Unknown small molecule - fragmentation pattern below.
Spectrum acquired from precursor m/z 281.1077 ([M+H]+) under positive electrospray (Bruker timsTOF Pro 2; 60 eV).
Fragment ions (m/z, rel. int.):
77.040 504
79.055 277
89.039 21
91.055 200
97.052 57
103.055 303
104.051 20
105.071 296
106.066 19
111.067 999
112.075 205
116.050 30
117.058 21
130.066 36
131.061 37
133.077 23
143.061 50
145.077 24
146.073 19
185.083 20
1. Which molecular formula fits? C12H16N4O2S
2. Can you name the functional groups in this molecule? aniline nitrogen, sulfonamide, benzene ring
3. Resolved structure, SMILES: CCc1n[nH]c(NS(=O)(=O)c2cc(C)ccc2C)n1
